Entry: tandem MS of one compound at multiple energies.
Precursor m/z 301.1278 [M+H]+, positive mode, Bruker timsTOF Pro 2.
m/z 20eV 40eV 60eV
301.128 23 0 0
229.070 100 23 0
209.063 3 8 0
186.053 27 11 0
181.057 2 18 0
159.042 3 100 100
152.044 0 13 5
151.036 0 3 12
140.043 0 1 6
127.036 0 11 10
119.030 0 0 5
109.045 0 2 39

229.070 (C9H8F3N4+) dominates at low energy and 159.042 (C8H6F3+) at high energy.
Q: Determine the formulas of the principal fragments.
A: 229.070 C9H8F3N4+, 159.042 C8H6F3+, 109.045 C7H6F+
Q: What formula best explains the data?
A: C13H15F3N4O
Q: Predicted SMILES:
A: FC(F)(F)c1ccc(Cc2nnn(CC(O)CC)n2)cc1
Q: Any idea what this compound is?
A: (2S)-1-(5-{[4-(trifluoromethyl)phenyl]methyl}-2H-1,2,3,4-tetrazol-2-yl)butan-2-ol
